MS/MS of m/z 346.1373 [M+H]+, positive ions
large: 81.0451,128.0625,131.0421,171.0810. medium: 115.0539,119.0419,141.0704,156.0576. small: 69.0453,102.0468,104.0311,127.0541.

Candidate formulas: C13H20F5N3S (+0.6 ppm), C11H28N3O3PS2 (-2.7 ppm), C18H20FN3OS (-3.2 ppm), C18H17F2N3O2 (+3.3 ppm); 67 CHNOPSFCl formulas within 10 ppm
Suggest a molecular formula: C18H17F2N3O2
What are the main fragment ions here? 171.0810 C12H11O+; 141.0704 C11H9+; 131.0421 C5H5F2N2+; 119.0419 C4H5F2N2+; 81.0451 C4H5N2+
Name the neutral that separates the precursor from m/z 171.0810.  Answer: C6H7F2N3O
Annotated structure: COc1ccc2cccc(CC(=O)NCc3nccn3C(F)F)c2c1
Compound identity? N-{[1-(difluoromethyl)-1H-imidazol-2-yl]methyl}-2-(7-methoxynaphthalen-1-yl)acetamide
Instrument: Bruker timsTOF Pro 2
Which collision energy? 60 eV
Collision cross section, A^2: 172.0
